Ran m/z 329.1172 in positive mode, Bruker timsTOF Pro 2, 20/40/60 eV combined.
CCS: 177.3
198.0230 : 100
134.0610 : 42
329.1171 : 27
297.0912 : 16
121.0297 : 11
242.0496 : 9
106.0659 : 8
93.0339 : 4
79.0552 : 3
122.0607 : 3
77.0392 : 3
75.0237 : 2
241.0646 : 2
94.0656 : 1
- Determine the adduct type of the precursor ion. [M+H]+
- Molecule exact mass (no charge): 328.1093
- Which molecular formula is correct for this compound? C14H20N2O5S
- Formula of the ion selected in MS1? C14H21N2O5S+
- Propose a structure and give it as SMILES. CNS(=O)(=O)c1ccc(C(=O)N2CCOC(COC)C2)cc1
